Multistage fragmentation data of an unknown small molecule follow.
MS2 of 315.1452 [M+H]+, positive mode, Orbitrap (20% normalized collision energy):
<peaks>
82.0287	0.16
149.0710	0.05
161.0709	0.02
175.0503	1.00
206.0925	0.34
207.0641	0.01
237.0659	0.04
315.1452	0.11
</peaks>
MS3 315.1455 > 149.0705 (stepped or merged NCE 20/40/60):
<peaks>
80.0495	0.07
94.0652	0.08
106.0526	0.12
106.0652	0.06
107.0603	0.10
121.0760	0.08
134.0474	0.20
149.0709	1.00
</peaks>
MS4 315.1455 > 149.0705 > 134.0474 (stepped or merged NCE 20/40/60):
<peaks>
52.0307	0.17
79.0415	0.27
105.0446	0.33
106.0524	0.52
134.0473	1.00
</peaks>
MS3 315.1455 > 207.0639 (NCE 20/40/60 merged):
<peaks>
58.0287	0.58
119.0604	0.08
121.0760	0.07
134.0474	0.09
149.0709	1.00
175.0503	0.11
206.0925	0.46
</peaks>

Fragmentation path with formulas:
C16H19N4O3+ -(C8H10N2O2)-> C8H9N2O+ -(CH3)-> C7H6N2O+
Q: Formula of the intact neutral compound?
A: C16H18N4O3
Q: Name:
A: N-[(3-ethyl-1,2-oxazol-4-yl)methyl]-N,3-dimethyl-2-oxo-2,3-dihydro-1H-1,3-benzodiazole-5-carboxamide
Q: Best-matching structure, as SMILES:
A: CCc1nocc1CN(C)C(=O)c1ccc2[nH]c(=O)n(C)c2c1
